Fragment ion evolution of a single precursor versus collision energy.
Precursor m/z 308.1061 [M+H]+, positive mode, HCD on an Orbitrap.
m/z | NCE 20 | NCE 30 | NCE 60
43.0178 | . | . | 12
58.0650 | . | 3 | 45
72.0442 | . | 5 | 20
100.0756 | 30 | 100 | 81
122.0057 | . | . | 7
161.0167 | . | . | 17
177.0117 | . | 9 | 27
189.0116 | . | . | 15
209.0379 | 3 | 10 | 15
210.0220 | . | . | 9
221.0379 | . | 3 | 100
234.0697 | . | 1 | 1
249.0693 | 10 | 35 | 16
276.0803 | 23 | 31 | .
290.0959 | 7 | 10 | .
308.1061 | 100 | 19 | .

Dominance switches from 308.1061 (C14H18N3O3S+) to 221.0379 (C10H9N2O2S+) across the collision energy range.
For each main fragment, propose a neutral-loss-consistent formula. 290.0959 C14H16N3O2S+, 276.0803 C13H14N3O2S+, 249.0693 C12H13N2O2S+, 221.0379 C10H9N2O2S+, 209.0379 C9H9N2O2S+, 189.0116 C9H5N2OS+, 177.0117 C8H5N2OS+, 161.0167 C8H5N2S+. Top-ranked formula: C14H17N3O3S. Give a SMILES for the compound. c12ccsc1c(C(=O)OC)cnc2NCCCNC(C)=O.
